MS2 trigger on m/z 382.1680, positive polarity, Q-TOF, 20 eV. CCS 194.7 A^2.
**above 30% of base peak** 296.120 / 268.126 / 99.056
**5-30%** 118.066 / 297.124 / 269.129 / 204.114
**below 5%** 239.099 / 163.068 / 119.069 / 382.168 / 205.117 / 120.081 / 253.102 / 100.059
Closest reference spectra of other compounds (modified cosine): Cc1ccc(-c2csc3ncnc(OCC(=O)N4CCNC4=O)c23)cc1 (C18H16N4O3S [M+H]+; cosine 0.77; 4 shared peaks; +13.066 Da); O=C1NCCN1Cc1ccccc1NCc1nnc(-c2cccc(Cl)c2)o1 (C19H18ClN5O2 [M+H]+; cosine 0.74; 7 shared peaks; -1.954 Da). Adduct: [M+H]+. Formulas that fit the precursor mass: C20H20FN5O2 (+1.6 ppm), C10H26F2N5O6P (+4.8 ppm), C12H25ClFN9S (-5.0 ppm), C13H25FN5O5P (+7.8 ppm); 81 CHNOPSFCl formulas within 10 ppm. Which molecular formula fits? C20H20FN5O2. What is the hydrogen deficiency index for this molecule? 13. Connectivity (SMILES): Cc1cc(-c2noc(CNc3ccccc3CN3CCNC3=O)n2)ccc1F. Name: 1-{[2-({[3-(4-fluoro-3-methylphenyl)-1,2,4-oxadiazol-5-yl]methyl}amino)phenyl]methyl}imidazolidin-2-one.
